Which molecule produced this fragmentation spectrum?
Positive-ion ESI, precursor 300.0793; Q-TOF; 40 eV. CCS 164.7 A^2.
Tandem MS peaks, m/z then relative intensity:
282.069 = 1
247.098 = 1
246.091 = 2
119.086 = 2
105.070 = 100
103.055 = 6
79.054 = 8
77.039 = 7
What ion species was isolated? [M+H-NH3]+
Provide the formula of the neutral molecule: C17H17ClN2O2
Structure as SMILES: C(=O)(CCc1ccc(C)cc1)Nc1ccc(Cl)cc1C(N)=O
